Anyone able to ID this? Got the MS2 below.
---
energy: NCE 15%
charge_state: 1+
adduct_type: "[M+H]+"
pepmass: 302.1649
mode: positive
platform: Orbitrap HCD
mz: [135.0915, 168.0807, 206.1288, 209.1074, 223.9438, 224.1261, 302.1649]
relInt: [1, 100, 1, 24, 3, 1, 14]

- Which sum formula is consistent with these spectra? C20H19N3
- Can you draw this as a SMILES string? CC(=NN(c1ccccc1)c1ccccc1)c1ccc(N)cc1
